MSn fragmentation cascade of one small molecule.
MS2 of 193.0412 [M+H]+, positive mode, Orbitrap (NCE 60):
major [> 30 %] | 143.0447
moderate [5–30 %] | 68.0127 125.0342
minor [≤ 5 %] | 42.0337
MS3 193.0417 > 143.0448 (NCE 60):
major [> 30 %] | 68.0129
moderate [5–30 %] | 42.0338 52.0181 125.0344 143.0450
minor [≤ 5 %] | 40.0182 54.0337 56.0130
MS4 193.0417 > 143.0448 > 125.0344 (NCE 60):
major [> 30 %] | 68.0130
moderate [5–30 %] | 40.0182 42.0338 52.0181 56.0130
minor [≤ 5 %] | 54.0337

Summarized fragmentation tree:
C6H7F2N2O3+ -(CF2)-> C5H7N2O3+ -(H2O)-> C5H5N2O2+
Question: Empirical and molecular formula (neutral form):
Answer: C6H6F2N2O3
Question: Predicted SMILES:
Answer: Cn1nc(C(=O)O)cc1OC(F)F
